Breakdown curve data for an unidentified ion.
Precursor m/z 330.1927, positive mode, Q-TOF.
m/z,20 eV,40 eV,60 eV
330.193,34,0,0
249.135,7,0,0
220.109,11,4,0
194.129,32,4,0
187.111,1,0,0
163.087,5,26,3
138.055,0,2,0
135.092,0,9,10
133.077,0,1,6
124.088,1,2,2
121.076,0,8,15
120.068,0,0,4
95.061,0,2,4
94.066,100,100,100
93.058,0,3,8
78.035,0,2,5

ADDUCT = [M+H]+
FORMULA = C17H23N5O2
SMILES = CN1C(=O)CCC(C(=O)NCc2ccn(C)c2)C1c1nccn1C
